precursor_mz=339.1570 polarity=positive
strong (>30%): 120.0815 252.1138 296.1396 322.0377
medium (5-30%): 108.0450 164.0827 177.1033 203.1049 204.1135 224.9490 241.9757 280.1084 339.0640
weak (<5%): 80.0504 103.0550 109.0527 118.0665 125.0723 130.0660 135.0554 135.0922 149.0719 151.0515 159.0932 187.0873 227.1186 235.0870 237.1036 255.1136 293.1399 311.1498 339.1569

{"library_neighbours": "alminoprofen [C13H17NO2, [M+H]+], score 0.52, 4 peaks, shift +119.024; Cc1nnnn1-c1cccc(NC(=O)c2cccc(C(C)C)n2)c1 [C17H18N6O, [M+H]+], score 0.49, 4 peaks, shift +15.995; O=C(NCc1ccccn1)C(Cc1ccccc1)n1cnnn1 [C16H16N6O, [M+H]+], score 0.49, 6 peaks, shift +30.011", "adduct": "[M+H]+", "formula": "C17H18N6O2", "fragments": "203.1049 C9H11N6+, 149.0719 C8H9N2O+, 135.0922 C8H11N2+, 120.0815 C8H10N+, 108.0450 C6H6NO+", "groups": "amide; benzene ring; pyridine", "smiles": "Cc1nnnn1C(Cc1ccccc1)C(=O)NCc1cccc(=O)[nH]1", "name": "2-(5-methyl-1H-1,2,3,4-tetrazol-1-yl)-N-[(6-oxo-1,6-dihydropyridin-2-yl)methyl]-3-phenylpropanamide", "instrument": "Bruker timsTOF Pro 2", "collision_energy": "20 eV", "ccs": "173.9"}
